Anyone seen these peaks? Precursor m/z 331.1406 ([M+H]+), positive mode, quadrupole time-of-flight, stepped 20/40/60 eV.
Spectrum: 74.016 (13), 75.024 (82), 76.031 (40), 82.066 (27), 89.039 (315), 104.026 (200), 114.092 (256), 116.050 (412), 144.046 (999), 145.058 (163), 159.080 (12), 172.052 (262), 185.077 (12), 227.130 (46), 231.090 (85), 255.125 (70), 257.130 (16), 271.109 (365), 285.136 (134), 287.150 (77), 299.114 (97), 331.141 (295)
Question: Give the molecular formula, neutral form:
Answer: C16H18N4O4
Question: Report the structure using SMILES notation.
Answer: COCC1(C(=O)O)CCCN1C(=O)c1ccc(-n2ccnn2)cc1
Question: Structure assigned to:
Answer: 2-(methoxymethyl)-1-[4-(1H-1,2,3-triazol-1-yl)benzoyl]pyrrolidine-2-carboxylic acid
